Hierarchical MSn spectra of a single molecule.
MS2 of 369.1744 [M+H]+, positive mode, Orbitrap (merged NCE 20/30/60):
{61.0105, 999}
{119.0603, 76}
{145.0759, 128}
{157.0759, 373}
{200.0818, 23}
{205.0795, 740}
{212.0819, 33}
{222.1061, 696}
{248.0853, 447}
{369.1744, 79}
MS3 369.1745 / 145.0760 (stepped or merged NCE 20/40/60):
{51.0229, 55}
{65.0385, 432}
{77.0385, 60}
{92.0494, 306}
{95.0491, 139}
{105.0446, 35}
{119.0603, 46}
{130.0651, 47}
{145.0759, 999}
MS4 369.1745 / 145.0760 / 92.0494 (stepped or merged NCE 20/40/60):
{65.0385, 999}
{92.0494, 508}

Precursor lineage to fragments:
C20H25N4OS+, minus C11H16N2OS gives C9H9N2+, minus C3H3N gives C6H6N+
1. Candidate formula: C20H24N4OS
2. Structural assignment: CSCCC(NC(=O)NCCc1ccccc1)c1nc2ccccc2[nH]1
